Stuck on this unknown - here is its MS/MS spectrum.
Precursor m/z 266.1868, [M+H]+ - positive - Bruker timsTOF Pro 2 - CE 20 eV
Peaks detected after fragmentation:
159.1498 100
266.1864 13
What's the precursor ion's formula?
C14H24N3O2+
Peak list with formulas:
159.1498 C8H19N2O+
m/z 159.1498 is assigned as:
C8H19N2O+
Neutral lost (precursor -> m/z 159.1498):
C6H5NO
Give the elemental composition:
C14H23N3O2
Which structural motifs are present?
amide, alcohol, tertiary amine
Identify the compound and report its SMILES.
Cc1cc[nH]c1C(=O)N1CCCN(C(C)CO)CC1
